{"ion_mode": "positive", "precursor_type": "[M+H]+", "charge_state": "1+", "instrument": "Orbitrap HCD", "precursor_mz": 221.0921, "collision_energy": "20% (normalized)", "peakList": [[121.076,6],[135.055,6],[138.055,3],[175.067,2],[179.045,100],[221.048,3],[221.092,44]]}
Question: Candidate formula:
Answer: C11H12N2O3
Question: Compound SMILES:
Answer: CC(C)n1c(=O)[nH]c2ccc(C(=O)O)cc21
